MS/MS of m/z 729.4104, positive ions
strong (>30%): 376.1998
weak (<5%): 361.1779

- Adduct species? [2M+Na]+
- If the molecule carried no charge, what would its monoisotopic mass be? 353.2103
- State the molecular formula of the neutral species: C21H27N3O2
- Annotate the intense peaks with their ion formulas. 376.1998 C21H27N3NaO2+
- Instrument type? Bruker timsTOF Pro 2
- Energy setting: 20/40/60 eV combined
- CCS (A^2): 278.9
